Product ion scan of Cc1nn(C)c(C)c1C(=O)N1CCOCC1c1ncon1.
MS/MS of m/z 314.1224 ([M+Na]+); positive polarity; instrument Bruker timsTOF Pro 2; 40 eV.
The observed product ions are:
| m/z | rel. int. | ion |
|---|---|---|
| 97.065 | 8 |  |
| 137.070 | 100 | C7H9N2O+ |
| 151.073 | 9 |  |
| 187.075 | 6 |  |
| 218.100 | 5 |  |
| 221.103 | 7 |  |
| 221.120 | 3 |  |
| 221.123 | 4 |  |
| 248.111 | 4 |  |
| 250.119 | 6 |  |
| 266.118 | 3 |  |
Collision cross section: 175.3
